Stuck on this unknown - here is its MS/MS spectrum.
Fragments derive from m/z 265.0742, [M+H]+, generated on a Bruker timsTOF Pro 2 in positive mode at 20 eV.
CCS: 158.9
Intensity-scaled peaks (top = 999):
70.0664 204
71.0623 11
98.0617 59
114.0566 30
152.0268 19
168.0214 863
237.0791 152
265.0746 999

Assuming [M+H]+, what neutral mass results? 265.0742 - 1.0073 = 264.0669 Da.
Accurate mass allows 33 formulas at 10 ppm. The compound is C13H13ClN2O2 (+1.4 ppm, 8 rings plus double bonds).
Here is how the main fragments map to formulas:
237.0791 C12H14ClN2O+, loss of carbon monoxide (CO)
168.0214 C8H7ClNO+, loss of C5H7NO
114.0566 C5H8NO2+, loss of C8H6ClN
98.0617 C5H8NO+, loss of C8H6ClNO
70.0664 C4H8N+, loss of C9H6ClNO2; pyrrolinium (proline/pyrrolidine immonium)
Solution: 2-(3-chloro-4-methylphenyl)-hexahydro-1H-pyrrolo[1,2-c]imidazole-1,3-dione (C13H13ClN2O2), SMILES Cc1ccc(N2C(=O)C3CCCN3C2=O)cc1Cl.
Chiral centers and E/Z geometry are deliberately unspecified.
